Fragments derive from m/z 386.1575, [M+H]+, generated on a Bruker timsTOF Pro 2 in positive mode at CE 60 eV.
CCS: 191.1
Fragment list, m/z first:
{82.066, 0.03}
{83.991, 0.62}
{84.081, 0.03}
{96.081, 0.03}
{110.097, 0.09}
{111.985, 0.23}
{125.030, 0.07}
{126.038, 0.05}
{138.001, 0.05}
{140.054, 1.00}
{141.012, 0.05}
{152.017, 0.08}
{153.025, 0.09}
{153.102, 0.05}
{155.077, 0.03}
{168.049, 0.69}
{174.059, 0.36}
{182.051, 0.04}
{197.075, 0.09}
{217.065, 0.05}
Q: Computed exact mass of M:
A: 385.1494
Q: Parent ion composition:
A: C17H28N3O3S2+
Q: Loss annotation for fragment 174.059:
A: C10H16N2OS
Q: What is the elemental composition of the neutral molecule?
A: C17H27N3O3S2
Q: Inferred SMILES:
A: C(=O)(c1cnc(C(C)(C)C)s1)N1CCC(N2CCS(=O)(=O)CC2)CC1
